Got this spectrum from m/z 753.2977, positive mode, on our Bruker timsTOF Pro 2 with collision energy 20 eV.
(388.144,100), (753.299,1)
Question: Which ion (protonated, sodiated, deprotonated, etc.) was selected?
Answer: [2M+Na]+
Question: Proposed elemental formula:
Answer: C21H20FN3O2
Question: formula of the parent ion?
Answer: C42H40F2N6NaO4+
Question: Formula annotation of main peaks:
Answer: 388.144 C21H20FN3NaO2+
